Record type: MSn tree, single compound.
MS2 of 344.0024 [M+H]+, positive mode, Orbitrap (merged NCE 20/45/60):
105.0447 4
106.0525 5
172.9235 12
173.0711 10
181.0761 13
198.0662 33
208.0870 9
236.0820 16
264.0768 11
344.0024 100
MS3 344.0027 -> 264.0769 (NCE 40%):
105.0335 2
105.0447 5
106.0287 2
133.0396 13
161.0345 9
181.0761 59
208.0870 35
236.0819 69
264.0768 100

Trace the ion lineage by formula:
C15H11BrN3O2+ -(BrH)-> C15H10N3O2+
formula	C15H10BrN3O2
smiles	O=C(Nc1cnc(-c2ccccc2)nc1)c1ccc(Br)o1
